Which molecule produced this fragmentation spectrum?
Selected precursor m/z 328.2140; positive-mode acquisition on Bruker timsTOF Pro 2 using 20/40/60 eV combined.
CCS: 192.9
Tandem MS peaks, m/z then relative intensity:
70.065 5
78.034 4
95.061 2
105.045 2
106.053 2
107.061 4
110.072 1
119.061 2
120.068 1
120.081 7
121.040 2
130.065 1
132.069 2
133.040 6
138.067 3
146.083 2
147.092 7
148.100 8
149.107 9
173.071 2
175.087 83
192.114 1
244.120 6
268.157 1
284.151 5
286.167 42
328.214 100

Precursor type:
[M+H]+
Monoisotopic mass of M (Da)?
327.2059
Which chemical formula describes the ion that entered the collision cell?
C18H26N5O+
Main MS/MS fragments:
286.167 C15H20N5O+, 244.120 C12H14N5O+, 175.087 C10H11N2O+, 149.107 C9H13N2+, 148.100 C9H12N2+, 147.092 C9H11N2+, 133.040 C7H5N2O+, 120.081 C8H10N+
What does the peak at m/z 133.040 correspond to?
C7H5N2O+
Characteristic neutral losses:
C3H6 (propene) to 286.167
Is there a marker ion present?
70.065 = pyrrolinium (proline/pyrrolidine immonium)
Predicted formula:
C18H25N5O
double_bond_equivalents:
9
Which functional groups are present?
amide; aniline nitrogen; pyridine; pyrrolidine; pyrazole
SMILES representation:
C1CCCN1c1ccc(C(=O)Nc2c(C)nn(C(C)C)c2C)cn1
